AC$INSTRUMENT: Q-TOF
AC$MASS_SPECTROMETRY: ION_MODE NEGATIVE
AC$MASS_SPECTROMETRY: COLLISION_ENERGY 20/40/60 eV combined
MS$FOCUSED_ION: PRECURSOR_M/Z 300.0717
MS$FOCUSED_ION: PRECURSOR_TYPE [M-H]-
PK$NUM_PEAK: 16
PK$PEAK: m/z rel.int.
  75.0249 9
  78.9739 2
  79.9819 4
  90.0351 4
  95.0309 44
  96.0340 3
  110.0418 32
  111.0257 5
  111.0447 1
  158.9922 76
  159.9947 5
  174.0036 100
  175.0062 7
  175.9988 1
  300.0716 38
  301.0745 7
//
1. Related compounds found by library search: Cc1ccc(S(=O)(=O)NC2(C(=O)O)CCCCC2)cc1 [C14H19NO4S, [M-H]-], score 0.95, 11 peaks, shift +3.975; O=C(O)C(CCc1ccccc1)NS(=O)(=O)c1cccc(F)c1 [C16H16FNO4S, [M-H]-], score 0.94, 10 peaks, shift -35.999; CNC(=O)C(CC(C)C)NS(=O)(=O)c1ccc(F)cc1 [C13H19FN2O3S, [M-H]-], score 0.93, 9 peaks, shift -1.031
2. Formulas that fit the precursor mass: C13H16FNO4S (+1.9 ppm), C10H17F2NO5S (-1.9 ppm), C12H15NO8 (-2.6 ppm); 42 CHNOPSFCl formulas within 10 ppm
3. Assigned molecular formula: C13H16FNO4S
4. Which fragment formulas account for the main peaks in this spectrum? 174.0036 C6H5FNO2S-, 158.9922 C6H4FO2S-, 95.0309 C6H4F-, 79.9819 H2NO2S-
5. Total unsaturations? 6
6. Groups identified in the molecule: carboxylic acid; sulfonamide; benzene ring; aryl fluoride
7. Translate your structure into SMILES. O=C(O)C1(NS(=O)(=O)c2cccc(F)c2)CCCCC1
